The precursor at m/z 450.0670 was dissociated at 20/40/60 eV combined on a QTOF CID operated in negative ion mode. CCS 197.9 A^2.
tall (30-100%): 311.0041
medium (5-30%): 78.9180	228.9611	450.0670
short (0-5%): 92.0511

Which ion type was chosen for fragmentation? [M+HCOO]-. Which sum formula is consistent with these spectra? C18H20BrN3O3. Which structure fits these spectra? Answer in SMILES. N1(C(=O)Cn2cc(Br)ccc2=O)CCC(O)(Cc2ccncc2)CC1.
